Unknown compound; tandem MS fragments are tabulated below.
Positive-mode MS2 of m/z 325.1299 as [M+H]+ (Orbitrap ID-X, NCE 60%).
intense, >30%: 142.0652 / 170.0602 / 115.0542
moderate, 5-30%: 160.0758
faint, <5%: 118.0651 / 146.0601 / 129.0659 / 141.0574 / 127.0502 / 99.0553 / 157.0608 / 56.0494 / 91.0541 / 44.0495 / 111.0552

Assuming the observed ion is [M+H]+, M is 325.1299 - 1.0073 = 324.1226 Da.
My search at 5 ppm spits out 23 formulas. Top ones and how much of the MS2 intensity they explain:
C17H16N4O3 +1.2 ppm, 100%
C14H17FN4O4 -2.3 ppm, 100%
C12H17ClN8O +3.8 ppm, 97%
C15H21N2O4P -3.9 ppm, 100%
C11H17N8O2P +4.4 ppm, 99%
Coverage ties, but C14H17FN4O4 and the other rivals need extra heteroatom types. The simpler C17H16N4O3 is right (+1.2 ppm; RDBE 12).
Interpreting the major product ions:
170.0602 C11H8NO+, loss of C6H9N3O2
160.0758 C10H10NO+, loss of C7H7N3O2
146.0601 C9H8NO+, loss of C8H9N3O2
142.0652 C10H8N+, loss of C7H9N3O3
129.0659 C5H9N2O2+, loss of C12H8N2O
118.0651 C8H8N+, loss of C9H9N3O3
The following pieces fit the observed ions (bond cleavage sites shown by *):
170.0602 *C(=O)c1ccc(-n2cccc2)cc1
160.0758 *c1ccc(C(=O)N2CC(*)C2)cc1
142.0652 *c1ccc(-n2cccc2)cc1
This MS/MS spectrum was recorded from c1ccn(-c2ccc(C(=O)N3CC(N4C(=O)CNC4=O)C3)cc2)c1, which has the formula C17H16N4O3.
